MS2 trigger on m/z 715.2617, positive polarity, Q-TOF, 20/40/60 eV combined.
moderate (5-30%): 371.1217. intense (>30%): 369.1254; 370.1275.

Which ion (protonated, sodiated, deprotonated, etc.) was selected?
[2M+Na]+
Monoisotopic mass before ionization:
346.1351
What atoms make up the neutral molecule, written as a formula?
C18H22N2O3S
Formula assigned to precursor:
C36H44N4NaO6S2+
